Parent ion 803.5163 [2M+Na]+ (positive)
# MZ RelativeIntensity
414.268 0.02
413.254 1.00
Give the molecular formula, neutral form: C21H34N4O3. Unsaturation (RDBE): 7. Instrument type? Bruker timsTOF Pro 2. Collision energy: 60 eV. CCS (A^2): 289.3.
